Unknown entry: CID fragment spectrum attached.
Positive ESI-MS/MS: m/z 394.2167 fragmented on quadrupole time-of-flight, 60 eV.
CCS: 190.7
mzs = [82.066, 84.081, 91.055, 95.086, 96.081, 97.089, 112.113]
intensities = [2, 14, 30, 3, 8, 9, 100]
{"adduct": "[M+H]+", "neutral_mass": "393.2086", "precursor_ion": "C20H32N3O3S+", "fragments": "112.113 C7H14N+, 91.055 C7H7+, 84.081 C5H10N+", "diagnostic_ions": "91.055 = benzyl/tropylium; 84.081 = tetrahydropyridinium (piperidine type)", "formula": "C20H31N3O3S", "rdbe": "7", "groups": "amide, secondary amine, sulfonamide, benzene ring, piperidine", "smiles": "CC1(C)CCCNC1C(=O)NC1CCN(S(=O)(=O)Cc2ccccc2)CC1", "name": "3,3-dimethyl-N-(1-phenylmethanesulfonylpiperidin-4-yl)piperidine-2-carboxamide"}
